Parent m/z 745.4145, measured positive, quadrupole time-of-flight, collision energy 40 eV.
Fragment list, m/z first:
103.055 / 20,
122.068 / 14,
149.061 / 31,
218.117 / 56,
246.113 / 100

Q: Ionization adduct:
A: [2M+H]+
Q: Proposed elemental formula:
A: C21H28N2O4
Q: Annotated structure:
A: CCOc1ccccc1C(=O)N1CCCC1C(=O)N1CCOC2(CCC2)C1
